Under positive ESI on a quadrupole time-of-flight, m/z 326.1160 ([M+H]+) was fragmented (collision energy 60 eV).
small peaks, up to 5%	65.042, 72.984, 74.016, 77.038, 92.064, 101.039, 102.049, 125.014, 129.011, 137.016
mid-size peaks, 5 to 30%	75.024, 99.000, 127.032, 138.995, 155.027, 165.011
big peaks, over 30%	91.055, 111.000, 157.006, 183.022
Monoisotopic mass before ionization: 325.1081. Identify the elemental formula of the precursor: C16H21ClNO4+. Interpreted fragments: 183.022 C9H8ClO2+, 157.006 C7H6ClO2+, 111.000 C6H4Cl+, 91.055 C7H7+, 75.024 C6H3+. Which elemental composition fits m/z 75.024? C6H3+. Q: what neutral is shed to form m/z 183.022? C7H13NO2. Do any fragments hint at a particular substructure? 91.055 = benzyl/tropylium. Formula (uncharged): C16H20ClNO4. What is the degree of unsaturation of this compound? 7. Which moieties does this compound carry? carboxylic acid, tertiary amine, benzene ring, aryl chloride. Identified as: 2-{[(7-chloro-2,3-dihydro-1,4-benzodioxin-6-yl)methyl](cyclobutyl)amino}propanoic acid. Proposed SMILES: CC(C(=O)O)N(Cc1cc2c(cc1Cl)OCCO2)C1CCC1.
